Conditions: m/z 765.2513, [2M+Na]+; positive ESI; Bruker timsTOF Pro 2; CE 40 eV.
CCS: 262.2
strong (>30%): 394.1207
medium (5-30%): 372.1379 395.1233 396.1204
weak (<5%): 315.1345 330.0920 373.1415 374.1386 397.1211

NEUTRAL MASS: 371.1304
PRECURSOR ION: C38H42N6NaO6S2+
FORMULA: C19H21N3O3S
RDBE: 11
SMILES: CC(C)N(C(=O)CN(c1cccc(C#N)c1)S(C)(=O)=O)c1ccccc1
